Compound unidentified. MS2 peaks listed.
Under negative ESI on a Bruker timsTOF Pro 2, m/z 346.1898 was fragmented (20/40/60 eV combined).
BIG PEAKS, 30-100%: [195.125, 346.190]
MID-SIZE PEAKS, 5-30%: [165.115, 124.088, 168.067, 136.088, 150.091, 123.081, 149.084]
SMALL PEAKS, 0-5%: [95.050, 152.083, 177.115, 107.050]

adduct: [M-H]-
formula: C17H25N5O3
smiles: CCCc1n[nH]c(C2CN(C(=O)C3CC(=O)N(C4CC4)C3)CCO2)n1
name: 1-cyclopropyl-4-[2-(3-propyl-1H-1,2,4-triazol-5-yl)morpholine-4-carbonyl]pyrrolidin-2-one
